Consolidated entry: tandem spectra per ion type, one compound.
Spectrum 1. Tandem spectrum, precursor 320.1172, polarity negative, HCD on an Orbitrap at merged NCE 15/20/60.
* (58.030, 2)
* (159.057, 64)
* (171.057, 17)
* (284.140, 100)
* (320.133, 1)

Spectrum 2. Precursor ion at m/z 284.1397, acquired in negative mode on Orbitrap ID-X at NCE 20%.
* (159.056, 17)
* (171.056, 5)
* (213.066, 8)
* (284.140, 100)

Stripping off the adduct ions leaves 285.1478 from 320.1172 as [M+Cl]-, 285.1470 from 284.1397 as [M-H]-.
- What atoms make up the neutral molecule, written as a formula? C16H19N3O2
- Which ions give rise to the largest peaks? from the [M-H]- precursor, 213.066 C12H9N2O2-, 171.056 C10H7N2O-, 159.056 C9H7N2O-
- Structure, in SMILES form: CC1CC1NC(=O)CCCc1nc2ccccc2c(=O)[nH]1
